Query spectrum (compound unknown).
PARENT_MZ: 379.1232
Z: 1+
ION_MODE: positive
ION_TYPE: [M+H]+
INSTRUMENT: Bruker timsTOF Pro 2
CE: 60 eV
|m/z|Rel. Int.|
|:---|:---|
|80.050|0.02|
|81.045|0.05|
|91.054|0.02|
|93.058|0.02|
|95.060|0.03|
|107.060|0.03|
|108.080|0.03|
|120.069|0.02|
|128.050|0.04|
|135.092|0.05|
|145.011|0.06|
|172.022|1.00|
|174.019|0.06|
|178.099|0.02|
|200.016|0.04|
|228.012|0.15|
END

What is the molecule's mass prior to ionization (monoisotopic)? 378.1150. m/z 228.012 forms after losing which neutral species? C8H13N3. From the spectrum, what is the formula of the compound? C20H18N4O2S. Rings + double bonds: 14. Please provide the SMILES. c1cc(C(=O)N2CCC(c3c[nH]cn3)CC2)oc1-c1nc2ccccc2s1.
